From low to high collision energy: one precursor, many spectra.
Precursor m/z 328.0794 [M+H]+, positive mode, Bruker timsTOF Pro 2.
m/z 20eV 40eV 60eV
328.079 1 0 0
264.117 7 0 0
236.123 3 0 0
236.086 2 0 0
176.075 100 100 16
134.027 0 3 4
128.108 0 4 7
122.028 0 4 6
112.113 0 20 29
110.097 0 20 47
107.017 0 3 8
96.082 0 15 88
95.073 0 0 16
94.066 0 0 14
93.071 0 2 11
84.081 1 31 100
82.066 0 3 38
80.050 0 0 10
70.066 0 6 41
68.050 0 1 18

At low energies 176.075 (C7H14NO2S+) dominates the spectrum; 84.081 (C5H10N+) does so at high energies.
Peak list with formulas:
176.075 C7H14NO2S+; 112.113 C7H14N+; 110.097 C7H12N+; 96.082 C6H10N+; 95.073 C6H9N+; 93.071 C7H9+; 84.081 C5H10N+; 82.066 C5H8N+
Give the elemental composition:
C13H17N3O3S2
Putative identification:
2-{2-methyl-1-[3-(thiophen-2-yl)-1,2,4-oxadiazol-5-yl]propyl}-1lambda6,2-thiazolidine-1,1-dione
Assigned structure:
c1ccc(-c2noc(C(C(C)C)N3CCCS3(=O)=O)n2)s1
